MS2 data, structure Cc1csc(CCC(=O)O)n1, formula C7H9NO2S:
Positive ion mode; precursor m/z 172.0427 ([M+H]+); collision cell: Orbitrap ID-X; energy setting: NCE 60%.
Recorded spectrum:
mz,intensity,formula
112.0212,100,C5H6NS+
72.0025,71,
73.0103,43,
44.9792,40,
126.0369,29,C6H8NS+
68.0491,22,
85.0103,12,
113.0290,9,C5H7NS+
70.9947,7,
54.0336,6,
55.0176,3,C3H3O+
42.0337,3,
